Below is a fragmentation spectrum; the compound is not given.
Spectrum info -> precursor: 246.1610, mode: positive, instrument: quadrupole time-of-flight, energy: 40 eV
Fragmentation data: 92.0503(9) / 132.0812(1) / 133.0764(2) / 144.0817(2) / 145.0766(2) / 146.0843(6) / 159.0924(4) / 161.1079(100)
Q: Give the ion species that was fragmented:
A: [M+H]+
Q: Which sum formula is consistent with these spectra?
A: C14H19N3O
Q: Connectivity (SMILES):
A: Cc1cccc(N2CCCC2C(=O)NC2CC2)n1
